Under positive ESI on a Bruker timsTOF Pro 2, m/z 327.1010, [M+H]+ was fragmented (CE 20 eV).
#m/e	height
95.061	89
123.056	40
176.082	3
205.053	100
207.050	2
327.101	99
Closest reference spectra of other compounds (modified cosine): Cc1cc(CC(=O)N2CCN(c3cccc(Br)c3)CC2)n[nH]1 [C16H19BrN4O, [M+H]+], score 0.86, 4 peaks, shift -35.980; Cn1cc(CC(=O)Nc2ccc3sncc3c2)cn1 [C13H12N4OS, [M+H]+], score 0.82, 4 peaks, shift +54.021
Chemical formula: C17H15ClN4O
Key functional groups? amide; benzene ring; indole; aryl chloride
Output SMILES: c12ccc(Cl)cc1cc1n2CCN(C(=O)c2cnnc(C)c2)C1
